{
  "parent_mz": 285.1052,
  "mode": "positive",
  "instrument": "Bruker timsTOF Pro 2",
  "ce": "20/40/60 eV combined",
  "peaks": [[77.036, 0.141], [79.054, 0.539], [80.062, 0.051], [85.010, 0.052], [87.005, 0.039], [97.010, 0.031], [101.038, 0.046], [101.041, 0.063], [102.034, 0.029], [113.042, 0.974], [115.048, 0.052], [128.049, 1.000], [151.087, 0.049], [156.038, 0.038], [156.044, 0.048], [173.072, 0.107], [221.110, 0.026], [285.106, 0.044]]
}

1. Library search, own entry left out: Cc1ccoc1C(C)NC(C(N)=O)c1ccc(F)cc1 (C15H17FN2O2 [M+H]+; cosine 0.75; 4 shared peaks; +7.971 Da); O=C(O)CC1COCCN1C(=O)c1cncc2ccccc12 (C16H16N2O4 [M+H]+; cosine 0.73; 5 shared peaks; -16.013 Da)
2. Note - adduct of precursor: [M+H-H2O]+
3. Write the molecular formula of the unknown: C16H18N2O2S
4. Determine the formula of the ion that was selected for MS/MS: C16H17N2OS+
5. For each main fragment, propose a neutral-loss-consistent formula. 173.072 C10H9N2O+; 156.044 C10H6NO+; 128.049 C9H6N+; 113.042 C6H9S+; 101.041 C5H9S+; 85.010 C4H5S+; 80.062 C6H8+; 79.054 C6H7+
6. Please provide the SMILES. O=C(NCC1(O)CCSCC1)c1ccc2ccccc2n1
